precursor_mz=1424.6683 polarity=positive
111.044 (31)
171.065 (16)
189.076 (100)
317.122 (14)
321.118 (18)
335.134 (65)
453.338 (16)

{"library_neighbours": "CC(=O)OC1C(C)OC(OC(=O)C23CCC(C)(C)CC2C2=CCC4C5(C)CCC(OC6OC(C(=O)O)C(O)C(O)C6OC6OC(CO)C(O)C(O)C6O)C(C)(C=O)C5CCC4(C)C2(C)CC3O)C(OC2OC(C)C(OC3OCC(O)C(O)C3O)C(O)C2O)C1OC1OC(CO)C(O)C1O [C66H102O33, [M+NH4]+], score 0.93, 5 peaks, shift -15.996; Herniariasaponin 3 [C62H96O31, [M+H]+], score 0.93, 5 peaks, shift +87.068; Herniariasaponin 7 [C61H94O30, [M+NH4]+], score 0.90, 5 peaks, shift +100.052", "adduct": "[M+NH4]+", "formula": "C66H102O32", "fragments": "189.076 C8H13O5+, 171.065 C8H11O4+", "class": "Lipids and lipid-like molecules > Prenol lipids > Terpene glycosides", "smiles": "OC1C(OC2C(OC(C)=O)C(C)OC(OC(=O)C34CCC(C)(C)CC3C3=CCC5C6(C)CCC(OC7OC(C(=O)O)C(O)C(O)C7OC7OC(CO)C(O)C(O)C7O)C(C)(C=O)C6CCC5(C)C3(C)CC4)C2OC2OC(C)C(OC3OCC(O)C(O)C3O)C(O)C2O)OC(CO)C1O", "main_family": "Caryophyllaceae", "instrument": "Orbitrap ID-X", "collision_energy": "NCE 15"}
